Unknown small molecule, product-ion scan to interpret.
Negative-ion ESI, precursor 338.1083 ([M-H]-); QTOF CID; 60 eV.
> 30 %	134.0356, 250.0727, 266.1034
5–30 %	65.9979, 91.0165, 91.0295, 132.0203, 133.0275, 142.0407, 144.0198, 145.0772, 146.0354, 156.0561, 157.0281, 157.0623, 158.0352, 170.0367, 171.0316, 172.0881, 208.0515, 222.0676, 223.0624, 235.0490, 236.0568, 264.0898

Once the [M-H]- adduct is accounted for, M = 338.1083 + 1.0073 = 339.1156 Da.
Taking C17H17N5OS from the 63 candidates at 10 ppm (+0.6 ppm error, RDBE 12).
Annotated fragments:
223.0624 C12H7N4O-, loss of C5H9NS
222.0676 C13H8N3O-, loss of C4H8N2S
208.0515 C12H6N3O-, loss of C5H10N2S
145.0772 C9H9N2-, loss of C8H7N3OS
91.0295 C5H3N2-, loss of C12H13N3OS
Match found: C17H17N5OS / Cc1csc(-c2cnc(C=Cc3c(C4CC4)cnn3C)[nH]c2=O)n1
Why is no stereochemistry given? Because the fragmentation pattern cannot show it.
